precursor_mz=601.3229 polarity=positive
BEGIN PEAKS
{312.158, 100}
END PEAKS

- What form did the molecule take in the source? [2M+Na]+
- Formula: C17H23NO3
- Determine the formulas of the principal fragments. 312.158 C17H23NNaO3+
- MS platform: Bruker timsTOF Pro 2
- CE: 40 eV
- CCS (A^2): 257.0
